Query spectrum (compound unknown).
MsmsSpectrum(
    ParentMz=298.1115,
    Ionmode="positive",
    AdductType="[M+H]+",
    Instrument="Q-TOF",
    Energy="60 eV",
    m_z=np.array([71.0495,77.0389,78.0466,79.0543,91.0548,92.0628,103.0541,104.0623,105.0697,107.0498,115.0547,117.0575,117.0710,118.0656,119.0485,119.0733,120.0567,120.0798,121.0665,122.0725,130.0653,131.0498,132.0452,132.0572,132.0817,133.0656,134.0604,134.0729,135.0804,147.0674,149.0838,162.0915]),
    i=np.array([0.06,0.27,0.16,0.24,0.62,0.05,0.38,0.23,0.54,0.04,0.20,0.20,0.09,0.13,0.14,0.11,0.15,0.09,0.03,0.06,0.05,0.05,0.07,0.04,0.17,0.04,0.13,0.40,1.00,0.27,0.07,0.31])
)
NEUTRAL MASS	297.1035
FRAGMENTS	135.0804 C9H11O+; 105.0697 C8H9+; 91.0548 C7H7+
FORMULA	C14H19NO4S
SMILES	COc1ccc2c(c1)CN(S(=O)(=O)C1CCOC1)CC2
